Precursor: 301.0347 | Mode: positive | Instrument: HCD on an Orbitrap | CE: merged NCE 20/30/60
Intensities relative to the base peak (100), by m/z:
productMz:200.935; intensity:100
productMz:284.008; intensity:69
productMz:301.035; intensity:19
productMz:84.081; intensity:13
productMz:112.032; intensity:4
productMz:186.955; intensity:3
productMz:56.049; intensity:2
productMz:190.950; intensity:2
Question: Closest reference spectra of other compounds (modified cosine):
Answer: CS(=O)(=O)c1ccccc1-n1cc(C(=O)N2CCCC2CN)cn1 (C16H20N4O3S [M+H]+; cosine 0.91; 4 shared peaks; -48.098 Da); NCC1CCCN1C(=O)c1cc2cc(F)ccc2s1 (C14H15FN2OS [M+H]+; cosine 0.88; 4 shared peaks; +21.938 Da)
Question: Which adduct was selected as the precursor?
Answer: [M+H]+
Question: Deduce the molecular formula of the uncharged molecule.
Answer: C12H14BrFN2O
Question: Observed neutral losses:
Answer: H3N (ammonia) to 284.008
Question: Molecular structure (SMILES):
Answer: NCC1CCCN1C(=O)c1ccc(Br)cc1F
